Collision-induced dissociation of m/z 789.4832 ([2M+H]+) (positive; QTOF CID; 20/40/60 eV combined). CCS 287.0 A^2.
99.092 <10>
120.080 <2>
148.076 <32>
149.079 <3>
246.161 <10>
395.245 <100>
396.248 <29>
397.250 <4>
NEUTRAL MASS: 394.2369
FORMULA: C23H30N4O2
RDBE: 11
SMILES: Cc1cccc(C)c1NC(=O)CN1CCN(C(=O)c2cccc(N(C)C)c2)CC1
